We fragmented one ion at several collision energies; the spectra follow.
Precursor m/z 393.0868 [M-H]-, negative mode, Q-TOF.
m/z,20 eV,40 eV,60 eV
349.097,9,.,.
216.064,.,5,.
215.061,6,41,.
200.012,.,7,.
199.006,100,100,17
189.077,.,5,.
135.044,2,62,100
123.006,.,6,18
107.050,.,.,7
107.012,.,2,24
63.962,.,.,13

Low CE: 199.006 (C8H7O4S-) most intense. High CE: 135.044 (C8H7O2-) most intense.
Question: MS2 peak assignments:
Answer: 199.006 C8H7O4S-, 135.044 C8H7O2-, 107.012 C6H3O2-, 63.962 O2S-
Question: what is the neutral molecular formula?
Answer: C16H18N4O6S
Question: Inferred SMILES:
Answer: Cn1cnnc1C1CCCN1S(=O)(=O)c1cc2c(c(C(=O)O)c1)OCCO2
